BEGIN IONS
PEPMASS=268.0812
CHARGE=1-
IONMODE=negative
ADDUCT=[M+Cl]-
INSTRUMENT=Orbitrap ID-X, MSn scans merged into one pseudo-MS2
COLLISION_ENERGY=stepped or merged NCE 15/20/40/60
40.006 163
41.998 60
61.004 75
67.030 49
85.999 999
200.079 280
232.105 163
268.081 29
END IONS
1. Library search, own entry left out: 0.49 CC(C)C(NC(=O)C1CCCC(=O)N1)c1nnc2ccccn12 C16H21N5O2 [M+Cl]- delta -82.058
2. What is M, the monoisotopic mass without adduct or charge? 233.1124
3. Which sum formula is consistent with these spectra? C7H15N5O4
4. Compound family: Organic acids and derivatives > Carboxylic acids and derivatives > Amino acids, peptides, and analogues
5. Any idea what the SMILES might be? COC(=O)C(N)CCCN=C(N)N[N+](=O)[O-]
6. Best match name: methyl (2S)-2-amino-5-[(N-nitrocarbamimidoyl)amino]pentanoate
